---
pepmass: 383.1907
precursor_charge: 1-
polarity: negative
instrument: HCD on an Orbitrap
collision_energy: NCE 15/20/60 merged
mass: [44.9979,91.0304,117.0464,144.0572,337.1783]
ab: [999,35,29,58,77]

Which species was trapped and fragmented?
[M+HCOO]-
Formula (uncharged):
C14H25F3N4O2
Assign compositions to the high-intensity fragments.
91.0304 C5H3N2-
Output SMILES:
CN1CCN(C)C(CNC(=O)N2CCC(O)(C(F)(F)F)CC2)C1
Can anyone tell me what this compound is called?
N-[(1,4-dimethylpiperazin-2-yl)methyl]-4-hydroxy-4-(trifluoromethyl)piperidine-1-carboxamide
